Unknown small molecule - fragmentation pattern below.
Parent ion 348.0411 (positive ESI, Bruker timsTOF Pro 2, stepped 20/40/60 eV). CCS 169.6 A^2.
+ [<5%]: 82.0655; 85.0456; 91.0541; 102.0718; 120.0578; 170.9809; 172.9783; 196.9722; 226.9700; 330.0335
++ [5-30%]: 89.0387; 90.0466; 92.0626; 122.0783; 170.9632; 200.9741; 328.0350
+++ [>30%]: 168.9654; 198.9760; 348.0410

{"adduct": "[M+H]+", "formula": "C14H16BrF2NO2", "smiles": "COc1ccc(Br)cc1CC(=O)NCC1CC(F)(F)C1"}
